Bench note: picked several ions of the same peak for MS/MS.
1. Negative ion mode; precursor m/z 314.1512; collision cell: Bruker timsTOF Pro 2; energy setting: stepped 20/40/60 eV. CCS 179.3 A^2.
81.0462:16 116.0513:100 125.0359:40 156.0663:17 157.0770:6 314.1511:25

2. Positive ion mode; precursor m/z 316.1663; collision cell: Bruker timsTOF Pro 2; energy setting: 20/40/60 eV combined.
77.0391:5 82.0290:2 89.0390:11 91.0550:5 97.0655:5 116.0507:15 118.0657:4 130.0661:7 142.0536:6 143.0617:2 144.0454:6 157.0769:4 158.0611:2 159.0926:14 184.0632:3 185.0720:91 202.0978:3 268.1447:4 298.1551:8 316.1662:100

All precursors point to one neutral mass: 315.1585 from 314.1512 as [M-H]-; 315.1590 from 316.1663 as [M+H]+.
FORMULA: C17H21N3O3
FRAGMENTS: from the [M-H]- precursor, 157.0770 C10H9N2-; 156.0663 C7H10NO3-; 81.0462 C4H5N2-
SMILES: N(CC1(O)CCOCC1)C(=O)c1cc(C)n(-c2ccccc2)n1
